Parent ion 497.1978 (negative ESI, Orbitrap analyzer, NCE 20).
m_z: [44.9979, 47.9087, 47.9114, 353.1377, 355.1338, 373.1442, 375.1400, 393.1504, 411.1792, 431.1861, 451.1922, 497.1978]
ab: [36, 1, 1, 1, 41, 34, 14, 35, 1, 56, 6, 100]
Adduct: [M+HCOO]-
Formula: C24H30F2O6
Fragments: 451.1922 C24H29F2O6-; 431.1861 C24H28FO6-
Class: Lipids and lipid-like molecules > Steroids and steroid derivatives > Hydroxysteroids
Smiles: CC1(C)OC2CC3C4CC(F)C5=CC(=O)C=CC5(C)C4(F)C(O)CC3(C)C2(C(=O)CO)O1
Name: Fluocinolone acetonide
